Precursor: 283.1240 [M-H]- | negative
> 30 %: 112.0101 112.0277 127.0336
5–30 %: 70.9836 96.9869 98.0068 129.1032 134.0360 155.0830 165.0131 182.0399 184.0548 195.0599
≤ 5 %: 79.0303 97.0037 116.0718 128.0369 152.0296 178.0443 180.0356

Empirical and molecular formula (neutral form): C12H20N4O2S
Which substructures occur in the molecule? amide
Tentative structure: CNC(=O)C(NC(=O)c1c(C)nsc1NC)C(C)C
Identity: N,3-dimethyl-2-{[3-methyl-5-(methylamino)-1,2-thiazol-4-yl]formamido}butanamide
Instrument: Bruker timsTOF Pro 2
Which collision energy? 40 eV
Collision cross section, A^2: 166.6
